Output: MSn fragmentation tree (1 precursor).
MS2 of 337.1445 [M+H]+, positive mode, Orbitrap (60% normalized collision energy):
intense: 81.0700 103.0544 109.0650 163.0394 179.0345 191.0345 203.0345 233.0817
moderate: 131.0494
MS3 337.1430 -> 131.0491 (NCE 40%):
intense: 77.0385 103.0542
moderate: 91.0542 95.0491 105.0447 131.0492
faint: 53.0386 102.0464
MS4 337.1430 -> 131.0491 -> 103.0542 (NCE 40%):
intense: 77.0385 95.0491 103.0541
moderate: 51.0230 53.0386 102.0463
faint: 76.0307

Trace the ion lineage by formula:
C21H21O4+ -(C12H14O3)-> C9H7O+ -(CO)-> C8H7+
MolecularFormula: C21H20O4. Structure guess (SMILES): COc1cc2c(c3c1C(=O)CC(c1ccccc1)O3)C1C(O2)C1(C)C.
